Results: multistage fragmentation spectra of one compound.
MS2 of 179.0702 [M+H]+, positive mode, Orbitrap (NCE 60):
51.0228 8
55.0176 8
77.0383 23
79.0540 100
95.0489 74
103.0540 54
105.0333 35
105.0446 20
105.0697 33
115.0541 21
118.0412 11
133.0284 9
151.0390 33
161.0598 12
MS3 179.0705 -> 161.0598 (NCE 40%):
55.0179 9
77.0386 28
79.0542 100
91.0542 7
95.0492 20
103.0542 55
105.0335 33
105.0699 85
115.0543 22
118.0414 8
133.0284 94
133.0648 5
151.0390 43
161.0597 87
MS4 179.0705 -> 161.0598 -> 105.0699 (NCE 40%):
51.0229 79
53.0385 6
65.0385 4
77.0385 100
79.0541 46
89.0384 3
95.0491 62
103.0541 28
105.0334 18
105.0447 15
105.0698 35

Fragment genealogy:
C10H11O3+ -(H2O)-> C10H9O2+ -(C2O2)-> C8H9+
Question: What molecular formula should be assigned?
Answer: C10H10O3
Question: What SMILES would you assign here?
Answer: c12cccc(C(=O)O)c1OCC2C
